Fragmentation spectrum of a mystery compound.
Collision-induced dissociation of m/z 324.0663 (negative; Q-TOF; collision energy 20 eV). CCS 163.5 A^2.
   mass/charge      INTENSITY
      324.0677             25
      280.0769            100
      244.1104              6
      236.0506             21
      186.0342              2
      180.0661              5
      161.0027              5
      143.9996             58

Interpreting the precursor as [M-H]- gives M = 324.0663 + 1.0073, i.e. 325.0736 Da.
75 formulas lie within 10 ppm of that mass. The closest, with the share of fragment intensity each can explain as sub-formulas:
C13H15N3O5S +1.0 ppm, 100%
C14H17ClN3O2P -3.4 ppm, 100%
C8H16ClN7O3S +3.7 ppm, 100%
Candidate C13H15N3O5S preferred (+1.0 ppm, RDBE 8); candidates such as C14H17ClN3O2P achieve the same coverage only with more heteroatom kinds.
Main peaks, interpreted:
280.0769 C12H14N3O3S-, loss of carbon dioxide (CO2)
236.0506 C10H10N3O2S-, loss of C3H4O3
180.0661 C9H10NO3-, loss of C4H4N2O2S
143.9996 C4H4N2O2S-, loss of C9H10NO3
Here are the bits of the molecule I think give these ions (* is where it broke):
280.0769 *c1ccccc1N(CCO)S(=O)(=O)c1cn[nH]c1C
236.0506 *c1ccccc1N(*)S(=O)(=O)c1cn[nH]c1C
180.0661 *N(CCO)c1ccccc1C(=O)O
143.9996 *S(=O)(=O)c1cn[nH]c1C
Annotation: Cc1[nH]ncc1S(=O)(=O)N(CCO)c1ccccc1C(=O)O, C13H15N3O5S
